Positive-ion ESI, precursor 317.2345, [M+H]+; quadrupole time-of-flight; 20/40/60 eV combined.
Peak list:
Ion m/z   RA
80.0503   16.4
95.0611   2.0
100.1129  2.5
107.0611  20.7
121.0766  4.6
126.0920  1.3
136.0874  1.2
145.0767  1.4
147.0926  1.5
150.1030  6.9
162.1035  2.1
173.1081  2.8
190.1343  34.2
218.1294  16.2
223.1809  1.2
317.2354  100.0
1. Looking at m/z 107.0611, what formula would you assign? C6H7N2+
2. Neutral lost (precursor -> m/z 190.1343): C7H13NO
3. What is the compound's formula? C18H28N4O
4. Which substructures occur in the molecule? amide, tertiary amine, pyridine, piperidine
5. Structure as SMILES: Nc1cc(CN2CCCC(C(=O)N3CCCCCC3)C2)ccn1
6. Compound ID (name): 4-{[3-(azepane-1-carbonyl)piperidin-1-yl]methyl}pyridin-2-amine
